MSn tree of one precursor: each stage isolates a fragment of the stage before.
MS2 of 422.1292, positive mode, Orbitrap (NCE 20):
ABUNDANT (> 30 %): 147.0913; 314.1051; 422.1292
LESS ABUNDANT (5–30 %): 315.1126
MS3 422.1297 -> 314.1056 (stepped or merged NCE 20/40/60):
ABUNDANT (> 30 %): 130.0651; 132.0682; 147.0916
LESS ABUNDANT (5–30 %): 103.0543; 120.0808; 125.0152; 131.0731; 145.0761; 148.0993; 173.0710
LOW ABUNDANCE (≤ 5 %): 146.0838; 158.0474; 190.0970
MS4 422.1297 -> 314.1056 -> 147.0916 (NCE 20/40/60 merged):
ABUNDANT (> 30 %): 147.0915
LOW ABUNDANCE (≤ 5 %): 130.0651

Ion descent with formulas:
C20H25ClN3O3S+ -(C3H8O2S)-> C17H17ClN3O+ -(C8H6ClNO)-> C9H11N2+
Adduct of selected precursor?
[M+H]+
So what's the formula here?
C20H24ClN3O3S
Annotation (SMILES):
CCCS(=O)(=O)N1CCCc2cc(NC(=O)NCc3ccc(Cl)cc3)ccc21
